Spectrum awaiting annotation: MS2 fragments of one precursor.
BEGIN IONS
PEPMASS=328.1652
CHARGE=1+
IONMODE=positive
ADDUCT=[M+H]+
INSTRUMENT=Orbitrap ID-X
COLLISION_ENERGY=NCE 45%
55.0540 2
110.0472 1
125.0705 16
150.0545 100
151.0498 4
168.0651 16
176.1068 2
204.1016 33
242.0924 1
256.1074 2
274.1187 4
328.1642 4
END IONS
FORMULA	C18H21N3O3
GROUPS	amide; methoxy; pyridine
SMILES	COc1ccc(NC(=O)c2c(C)cc(C)n(CC3CC3)c2=O)cn1
